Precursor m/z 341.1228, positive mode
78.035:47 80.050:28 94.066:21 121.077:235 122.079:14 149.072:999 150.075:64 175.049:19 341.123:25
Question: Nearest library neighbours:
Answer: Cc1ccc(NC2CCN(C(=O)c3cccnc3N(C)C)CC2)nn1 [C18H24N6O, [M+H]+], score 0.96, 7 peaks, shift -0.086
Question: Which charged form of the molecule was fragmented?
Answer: [M+H]+
Question: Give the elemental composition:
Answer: C15H15F3N4O2
Question: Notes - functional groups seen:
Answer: amide; pyridine; pyrazole; trifluoromethyl
Question: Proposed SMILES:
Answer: CN(C(=O)Cn1nc(C(F)(F)F)c2c1CCOC2)c1ccccn1
Question: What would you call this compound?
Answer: N-methyl-N-(pyridin-2-yl)-2-[3-(trifluoromethyl)-1H,4H,6H,7H-pyrano[4,3-c]pyrazol-1-yl]acetamide
Question: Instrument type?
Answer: Bruker timsTOF Pro 2
Question: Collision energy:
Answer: 20/40/60 eV combined
Question: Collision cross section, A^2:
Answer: 170.2
